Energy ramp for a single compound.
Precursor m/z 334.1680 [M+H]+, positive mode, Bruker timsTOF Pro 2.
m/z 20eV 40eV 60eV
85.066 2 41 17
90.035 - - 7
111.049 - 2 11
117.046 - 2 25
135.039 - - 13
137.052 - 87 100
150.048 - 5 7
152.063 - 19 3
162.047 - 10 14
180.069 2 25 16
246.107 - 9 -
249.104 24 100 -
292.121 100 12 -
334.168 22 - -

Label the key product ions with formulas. 292.121 C13H15FN5O2+; 180.069 C7H7FN5+; 111.049 C6H6FN+; 85.066 C5H9O+
Formula: C16H20FN5O2
Which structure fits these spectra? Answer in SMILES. CC1CCC(C(=O)Nc2ccc(-c3nnnn3C(C)C)c(F)c2)O1
